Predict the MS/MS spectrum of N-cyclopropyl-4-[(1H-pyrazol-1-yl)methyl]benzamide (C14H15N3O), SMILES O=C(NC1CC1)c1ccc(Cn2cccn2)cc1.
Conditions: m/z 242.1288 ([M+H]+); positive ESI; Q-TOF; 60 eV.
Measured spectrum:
(77.039, 16) C6H5+
(89.039, 88) C7H5+
(90.047, 100) C7H6+
(115.055, 7)
(118.042, 8)
(127.055, 27)
(128.062, 66)
(130.066, 25) C9H8N+
